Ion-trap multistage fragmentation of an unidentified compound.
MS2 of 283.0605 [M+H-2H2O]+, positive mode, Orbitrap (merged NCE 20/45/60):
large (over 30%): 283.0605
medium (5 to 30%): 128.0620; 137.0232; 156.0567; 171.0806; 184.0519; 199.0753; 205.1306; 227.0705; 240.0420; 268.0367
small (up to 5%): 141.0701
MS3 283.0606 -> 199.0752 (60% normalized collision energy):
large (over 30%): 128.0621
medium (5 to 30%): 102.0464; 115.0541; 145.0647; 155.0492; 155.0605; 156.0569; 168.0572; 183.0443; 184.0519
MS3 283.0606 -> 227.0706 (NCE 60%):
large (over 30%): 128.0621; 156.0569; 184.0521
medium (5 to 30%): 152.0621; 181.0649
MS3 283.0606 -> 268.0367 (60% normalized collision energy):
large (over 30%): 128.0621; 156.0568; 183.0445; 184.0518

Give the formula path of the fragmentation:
C16H11O5+ -(C3O3)-> C13H11O2+
C16H11O5+ -(C2O2)-> C14H11O3+
C16H11O5+ -(CH3)-> C15H8O5+
Formula: C16H14O7. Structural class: Benzenoids > Benzene and substituted derivatives > Benzophenones. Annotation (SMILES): COC(=O)c1cc(O)cc(O)c1C(=O)c1c(O)cc(C)cc1O. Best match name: methyl 2-(2,6-dihydroxy-4-methylbenzoyl)-3,5-dihydroxybenzoate.
